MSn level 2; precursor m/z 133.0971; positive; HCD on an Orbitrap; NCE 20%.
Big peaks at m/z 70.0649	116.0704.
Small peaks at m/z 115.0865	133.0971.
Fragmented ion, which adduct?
[M+H]+
Neutral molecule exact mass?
132.0899
Formula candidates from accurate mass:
C5H12N2O2 (-0.4 ppm)
From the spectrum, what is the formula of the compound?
C5H12N2O2
Key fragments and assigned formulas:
116.0704 C5H10NO2+; 115.0865 C5H11N2O+; 70.0649 C4H8N+
Biosynthetic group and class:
Amino acids and Peptides / Small peptides / Aminoacids
Which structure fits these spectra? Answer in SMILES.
O=C(O)C(N)CCCN
Compound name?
D-ornithine
Name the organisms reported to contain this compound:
Caenorhabditis elegans, Homo sapiens, Saccharomyces cerevisiae, Pinus ponderosa, among others
